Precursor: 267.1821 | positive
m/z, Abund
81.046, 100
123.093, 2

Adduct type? [M+H]+
Molecular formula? C13H22N4O2
Any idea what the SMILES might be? COC1CC(C(N)=O)N(Cc2cnn(C(C)C)c2)C1
Which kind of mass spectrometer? Bruker timsTOF Pro 2
Collision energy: 60 eV
Collision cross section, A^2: 164.4
